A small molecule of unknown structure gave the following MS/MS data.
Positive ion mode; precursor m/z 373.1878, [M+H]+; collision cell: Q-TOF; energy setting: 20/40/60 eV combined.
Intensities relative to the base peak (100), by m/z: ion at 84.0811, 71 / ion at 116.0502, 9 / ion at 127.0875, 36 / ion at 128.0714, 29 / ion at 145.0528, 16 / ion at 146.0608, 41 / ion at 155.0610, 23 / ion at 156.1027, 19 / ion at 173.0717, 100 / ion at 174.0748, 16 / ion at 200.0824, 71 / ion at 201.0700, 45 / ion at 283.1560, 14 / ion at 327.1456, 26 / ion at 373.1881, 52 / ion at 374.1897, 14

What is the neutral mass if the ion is [M+H]+? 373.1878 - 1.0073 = 372.1805 Da.
Formula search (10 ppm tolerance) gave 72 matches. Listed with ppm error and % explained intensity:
C12H24N10O2S +0.2 ppm, 80%
C19H24N4O4 +2.1 ppm, 89%
C13H25N8O3P +4.8 ppm, 80%
The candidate C19H24N4O4 wins on explained fragment intensity; error +2.1 ppm, RDBE 10.
Candidate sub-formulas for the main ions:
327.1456 C17H19N4O3+, loss of ethanol (C2H6O)
200.0824 C11H10N3O+, loss of C8H15NO3
173.0717 C10H9N2O+, loss of C9H16N2O3
155.0610 C10H7N2+, loss of C9H18N2O4
128.0714 C6H10NO2+, loss of C13H15N3O2
127.0875 C6H11N2O+, loss of C13H14N2O3
84.0811 C5H10N+, loss of C14H15N3O4; tetrahydropyridinium (piperidine type)
Bond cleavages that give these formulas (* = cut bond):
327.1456 *C(=O)N1CCC(NC(=O)Cc2nn(C)c(=O)c3ccccc23)CC1
173.0717 *Cc1nn(C)c(=O)c2ccccc12
84.0811 *C1CCN(*)CC1
Spectrum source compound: CCOC(=O)N1CCC(NC(=O)Cc2nn(C)c(=O)c3ccccc23)CC1, C19H24N4O4.
